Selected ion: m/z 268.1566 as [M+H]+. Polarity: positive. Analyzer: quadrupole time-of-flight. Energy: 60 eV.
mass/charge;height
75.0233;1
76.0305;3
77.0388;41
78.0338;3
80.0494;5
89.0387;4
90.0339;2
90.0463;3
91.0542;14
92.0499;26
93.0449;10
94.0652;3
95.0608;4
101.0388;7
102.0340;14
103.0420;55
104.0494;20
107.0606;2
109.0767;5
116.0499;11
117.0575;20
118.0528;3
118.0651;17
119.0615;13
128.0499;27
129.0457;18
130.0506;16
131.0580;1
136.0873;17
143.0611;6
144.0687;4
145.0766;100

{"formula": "C15H17N5", "smiles": "Cc1ccnc(N(C)Cc2nc3ccccc3n2C)n1", "name": "N,4-dimethyl-N-[(1-methyl-1H-1,3-benzodiazol-2-yl)methyl]pyrimidin-2-amine"}
